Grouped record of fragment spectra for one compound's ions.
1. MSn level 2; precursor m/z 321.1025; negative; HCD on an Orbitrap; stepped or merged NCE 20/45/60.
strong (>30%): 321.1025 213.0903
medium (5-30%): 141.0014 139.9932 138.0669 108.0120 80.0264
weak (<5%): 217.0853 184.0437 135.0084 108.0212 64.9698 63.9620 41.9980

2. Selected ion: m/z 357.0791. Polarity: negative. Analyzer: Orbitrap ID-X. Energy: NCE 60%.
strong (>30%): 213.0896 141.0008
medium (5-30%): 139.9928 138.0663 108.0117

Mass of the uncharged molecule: 322.1098 from 321.1025 as [M-H]-; 322.1097 from 357.0791 as [M+Cl]-.
formula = C14H18N4O3S
fragments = from the [M-H]- precursor, 213.0903 C12H11N3O-; 141.0014 C6H5O2S-; 138.0669 C6H8N3O-; 108.0120 C2H6NO2S-; 63.9620 O2S-
smiles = Cc1cc(NC(=O)c2ccc(S(=O)(=O)N(C)C)cc2)n(C)n1
